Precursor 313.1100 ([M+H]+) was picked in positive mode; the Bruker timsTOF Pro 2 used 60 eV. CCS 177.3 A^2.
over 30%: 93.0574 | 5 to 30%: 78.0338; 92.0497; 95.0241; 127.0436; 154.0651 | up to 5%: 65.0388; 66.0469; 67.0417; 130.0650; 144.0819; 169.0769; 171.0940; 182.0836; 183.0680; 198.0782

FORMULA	C16H13FN4O2
FRAGMENTS	154.0651 C11H8N+, 95.0241 C4H3N2O+, 92.0497 C6H6N+
SMILES	O=C(Nc1ccc(OCc2ccccn2)c(F)c1)c1cnc[nH]1
NAME	N-{3-fluoro-4-[(pyridin-2-yl)methoxy]phenyl}-1H-imidazole-5-carboxamide
